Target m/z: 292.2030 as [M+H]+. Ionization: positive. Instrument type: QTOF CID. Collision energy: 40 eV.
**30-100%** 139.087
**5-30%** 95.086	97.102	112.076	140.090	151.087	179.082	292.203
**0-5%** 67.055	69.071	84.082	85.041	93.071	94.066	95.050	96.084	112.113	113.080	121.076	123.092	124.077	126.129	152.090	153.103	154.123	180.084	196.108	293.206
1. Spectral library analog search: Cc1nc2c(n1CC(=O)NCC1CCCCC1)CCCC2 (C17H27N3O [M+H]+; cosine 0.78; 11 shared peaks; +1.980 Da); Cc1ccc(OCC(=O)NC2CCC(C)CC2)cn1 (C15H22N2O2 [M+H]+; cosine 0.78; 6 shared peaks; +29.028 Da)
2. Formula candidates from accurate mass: C13H26FN3O3 (-0.3 ppm), C16H25N3O2 (+3.6 ppm), C13H29N3O2S (-8.0 ppm), C11H23F2N7 (-8.8 ppm), C9H22FN9O (+8.9 ppm); 9 CHNOPSFCl formulas within 10 ppm
3. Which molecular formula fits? C16H25N3O2
4. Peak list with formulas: 179.082 C9H11N2O2+; 151.087 C8H11N2O+; 139.087 C7H11N2O+; 112.076 C6H10NO+; 95.086 C7H11+
5. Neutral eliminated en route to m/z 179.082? C7H15N
6. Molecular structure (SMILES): CC1CCC(NC(=O)Cn2cnc(C(C)C)cc2=O)CC1
